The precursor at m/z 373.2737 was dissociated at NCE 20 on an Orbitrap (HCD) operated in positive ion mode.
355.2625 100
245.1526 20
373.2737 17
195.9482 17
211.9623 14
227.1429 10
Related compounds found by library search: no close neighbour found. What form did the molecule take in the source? [M+H-2H2O]+. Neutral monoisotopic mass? 408.2876. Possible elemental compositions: C24H40O5 (-0.1 ppm), C18H33FN10 (+0.4 ppm), C15H34F2N10O (-2.3 ppm), C18H41N4O4P (+2.5 ppm), C25H36N4O (-3.3 ppm); 15 CHNOPSFCl formulas within 5 ppm. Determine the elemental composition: C24H40O5. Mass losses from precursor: H2O (water) to 355.2625. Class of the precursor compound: Lipids and lipid-like molecules > Steroids and steroid derivatives > Bile acids, alcohols and derivatives. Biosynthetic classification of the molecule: Terpenoids / Steroids / Cholane steroids. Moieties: carboxylic acid; alcohol; steroid-type tetracycle. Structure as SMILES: CC(CCC(=O)O)C1CCC2C3C(O)CC4CC(O)CCC4(C)C3CC(O)C12C. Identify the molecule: cholic acid. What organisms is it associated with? Homo sapiens, Caenorhabditis elegans.
